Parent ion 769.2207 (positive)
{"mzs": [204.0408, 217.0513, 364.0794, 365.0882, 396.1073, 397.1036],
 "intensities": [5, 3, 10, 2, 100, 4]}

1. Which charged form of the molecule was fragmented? [2M+Na]+
2. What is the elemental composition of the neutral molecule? C19H19NO7
3. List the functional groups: ester; amide; methoxy; benzene ring
4. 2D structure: COC(=O)c1ccc(OC)cc1OCC(=O)Nc1ccc2c(c1)OCCO2
5. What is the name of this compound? methyl 2-{[(2,3-dihydro-1,4-benzodioxin-6-yl)carbamoyl]methoxy}-4-methoxybenzoate
6. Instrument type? Bruker timsTOF Pro 2
7. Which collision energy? 60 eV
8. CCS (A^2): 268.0
